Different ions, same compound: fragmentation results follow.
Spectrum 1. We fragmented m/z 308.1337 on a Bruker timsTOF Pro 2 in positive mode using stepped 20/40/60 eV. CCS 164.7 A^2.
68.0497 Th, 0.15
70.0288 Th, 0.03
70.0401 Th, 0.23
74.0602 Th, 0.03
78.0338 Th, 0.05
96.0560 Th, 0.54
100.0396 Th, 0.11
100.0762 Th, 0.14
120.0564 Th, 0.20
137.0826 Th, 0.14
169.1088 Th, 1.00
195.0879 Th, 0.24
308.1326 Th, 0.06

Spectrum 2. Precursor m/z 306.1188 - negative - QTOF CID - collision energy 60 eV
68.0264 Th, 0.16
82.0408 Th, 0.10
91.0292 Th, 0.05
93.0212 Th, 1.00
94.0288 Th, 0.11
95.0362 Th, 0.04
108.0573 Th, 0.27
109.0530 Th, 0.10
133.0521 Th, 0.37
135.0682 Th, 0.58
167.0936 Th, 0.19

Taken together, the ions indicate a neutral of 307.1264 from 308.1337 as [M+H]+, 307.1261 from 306.1188 as [M-H]-.
- Top-ranked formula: C11H16F3N5O2
- Annotate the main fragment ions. from the [M+H]+ precursor, 195.0879 C8H11N4O2+, 169.1088 C7H13N4O+, 96.0560 C4H6N3+, 70.0401 C2H4N3+, 68.0497 C4H6N+
- 2D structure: COC1CC(c2ncn[nH]2)N(C(=O)NC(C)C(F)(F)F)C1
